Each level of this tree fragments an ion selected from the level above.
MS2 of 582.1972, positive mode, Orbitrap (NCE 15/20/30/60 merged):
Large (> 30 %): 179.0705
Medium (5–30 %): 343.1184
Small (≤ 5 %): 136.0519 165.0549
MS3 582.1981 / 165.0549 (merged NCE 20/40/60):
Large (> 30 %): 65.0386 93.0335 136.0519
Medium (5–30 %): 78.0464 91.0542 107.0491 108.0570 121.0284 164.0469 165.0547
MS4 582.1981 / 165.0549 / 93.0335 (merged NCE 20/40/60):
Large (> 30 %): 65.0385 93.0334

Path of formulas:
C30H32NO11+, minus C21H23NO8 gives C9H9O3+, minus C3H4O2 gives C6H5O+
ADDUCT	[M+H]+
FORMULA	C30H31NO11
SMILES	COc1cc(C)c(C(=O)Oc2cc(C)c(C(=O)Oc3cc(C)c(C(=O)NC(C)C(=O)O)c(O)c3)c(OC)c2)c(OC)c1
NAME	Amidepsine E
